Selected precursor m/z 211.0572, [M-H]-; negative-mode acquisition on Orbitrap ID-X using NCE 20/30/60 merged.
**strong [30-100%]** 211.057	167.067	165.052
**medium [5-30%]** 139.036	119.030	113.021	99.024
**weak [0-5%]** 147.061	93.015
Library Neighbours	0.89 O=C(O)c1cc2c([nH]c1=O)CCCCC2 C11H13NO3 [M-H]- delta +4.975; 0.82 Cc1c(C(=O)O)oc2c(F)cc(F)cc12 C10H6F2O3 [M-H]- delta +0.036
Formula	C11H10F2O2
Precursor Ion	C11H9F2O2-
Fragments	167.067 C10H9F2-, 165.052 C10H7F2-, 139.036 C8H5F2-, 119.030 C8H4F-, 113.021 C6H3F2-, 99.024 C8H3-, 93.015 C6H2F-
Neutral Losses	CO2 (carbon dioxide) to 167.067, CH2O2 (formic acid (or H2O + CO)) to 165.052
Groups	carboxylic acid, benzene ring, aryl fluoride
Smiles	CC1(c2ccc(F)c(F)c2)CC1C(=O)O
